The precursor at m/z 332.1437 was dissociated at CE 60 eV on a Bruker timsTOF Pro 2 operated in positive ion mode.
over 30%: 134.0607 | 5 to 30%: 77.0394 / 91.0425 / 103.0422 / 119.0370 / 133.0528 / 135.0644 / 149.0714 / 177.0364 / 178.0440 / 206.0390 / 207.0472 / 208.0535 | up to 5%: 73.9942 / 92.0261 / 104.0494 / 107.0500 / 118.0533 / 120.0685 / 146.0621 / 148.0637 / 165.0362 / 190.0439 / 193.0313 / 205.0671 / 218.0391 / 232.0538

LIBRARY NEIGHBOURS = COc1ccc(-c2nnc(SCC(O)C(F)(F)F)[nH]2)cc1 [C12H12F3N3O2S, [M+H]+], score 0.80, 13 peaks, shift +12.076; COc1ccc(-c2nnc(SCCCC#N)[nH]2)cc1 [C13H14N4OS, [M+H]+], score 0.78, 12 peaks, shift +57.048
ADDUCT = [M+H]+
NEUTRAL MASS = 331.1354
CANDIDATE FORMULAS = C17H21N3O2S (+2.9 ppm), C15H23FNO4P (+4.7 ppm), C13H25Cl2F2N3 (-8.9 ppm), C22H21NS (-9.2 ppm); 53 CHNOPSFCl formulas within 10 ppm
FORMULA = C17H21N3O2S
FRAGMENTS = 206.0390 C9H8N3OS+; 178.0440 C8H8N3S+; 77.0394 C6H5+
GROUPS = methoxy, thioether, benzene ring
SMILES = C=CCn1c(SC2CCOCC2)nnc1-c1cccc(OC)c1
